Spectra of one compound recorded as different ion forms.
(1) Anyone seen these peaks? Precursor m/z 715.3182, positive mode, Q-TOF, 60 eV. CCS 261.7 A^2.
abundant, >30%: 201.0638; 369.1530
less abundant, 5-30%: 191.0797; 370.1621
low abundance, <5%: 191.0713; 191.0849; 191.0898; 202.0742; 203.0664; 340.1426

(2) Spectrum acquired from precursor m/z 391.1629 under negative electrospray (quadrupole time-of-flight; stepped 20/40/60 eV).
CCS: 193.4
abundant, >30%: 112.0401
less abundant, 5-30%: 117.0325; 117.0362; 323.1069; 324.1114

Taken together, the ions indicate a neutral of 346.1645 from 715.3182 as [2M+Na]+; 346.1647 from 391.1629 as [M+HCOO]-.
1. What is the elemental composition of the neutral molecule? C17H22N4O4
2. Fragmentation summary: from the [2M+Na]+ precursor, 369.1530 C17H22N4NaO4+; 201.0638 C9H10N2NaO2+; 191.0797 C8H12N2NaO2+
3. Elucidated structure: Cc1oc(C2CC2)nc1C(=O)N1CC(N2CC(C(=O)NC)CC2=O)C1
